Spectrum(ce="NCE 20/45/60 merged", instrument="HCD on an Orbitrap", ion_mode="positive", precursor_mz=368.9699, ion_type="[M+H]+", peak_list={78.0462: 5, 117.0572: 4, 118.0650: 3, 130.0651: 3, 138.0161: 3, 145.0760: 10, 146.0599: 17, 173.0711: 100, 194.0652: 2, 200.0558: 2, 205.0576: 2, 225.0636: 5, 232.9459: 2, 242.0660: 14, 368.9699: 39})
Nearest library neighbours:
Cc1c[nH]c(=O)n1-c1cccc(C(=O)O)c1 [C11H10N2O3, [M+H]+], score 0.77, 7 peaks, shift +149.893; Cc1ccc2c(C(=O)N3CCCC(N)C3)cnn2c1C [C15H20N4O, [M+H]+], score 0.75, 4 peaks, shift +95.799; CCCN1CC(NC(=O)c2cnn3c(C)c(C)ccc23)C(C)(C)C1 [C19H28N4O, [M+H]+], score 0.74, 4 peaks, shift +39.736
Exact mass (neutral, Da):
367.9633
Give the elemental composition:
C11H8F3IN2O
Double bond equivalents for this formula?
7
Structural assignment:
Cc1cc(I)ccc1-n1[nH]c(C(F)(F)F)cc1=O
What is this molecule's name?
1-(4-iodo-2-methylphenyl)-3-(trifluoromethyl)-1H-pyrazol-5-ol
